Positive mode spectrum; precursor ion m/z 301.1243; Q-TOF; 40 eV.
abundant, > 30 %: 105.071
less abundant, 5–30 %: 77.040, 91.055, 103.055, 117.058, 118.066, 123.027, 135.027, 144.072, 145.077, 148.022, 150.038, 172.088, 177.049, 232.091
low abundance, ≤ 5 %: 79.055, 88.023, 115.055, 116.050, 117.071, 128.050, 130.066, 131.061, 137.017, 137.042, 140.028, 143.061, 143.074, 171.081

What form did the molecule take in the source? [M+H]+. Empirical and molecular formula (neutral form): C14H16N6S. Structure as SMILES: CCc1nsc(NCc2cccc(Cn3cncn3)c2)n1. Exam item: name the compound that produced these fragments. 3-ethyl-N-({3-[(1H-1,2,4-triazol-1-yl)methyl]phenyl}methyl)-1,2,4-thiadiazol-5-amine.
